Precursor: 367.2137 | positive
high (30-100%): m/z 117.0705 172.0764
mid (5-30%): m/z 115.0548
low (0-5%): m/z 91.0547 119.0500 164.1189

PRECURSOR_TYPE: [M+H]+
Q: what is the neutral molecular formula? C21H26N4O2
What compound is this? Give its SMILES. Cc1ccc(-c2cnc(Cn3nc(C)c(C4COCCN4C)c3C)o2)cc1
What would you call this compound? 3-(3,5-dimethyl-1-{[5-(4-methylphenyl)-1,3-oxazol-2-yl]methyl}-1H-pyrazol-4-yl)-4-methylmorpholine
Which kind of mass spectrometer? Bruker timsTOF Pro 2
Energy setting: 40 eV
Collision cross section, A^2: 199.8
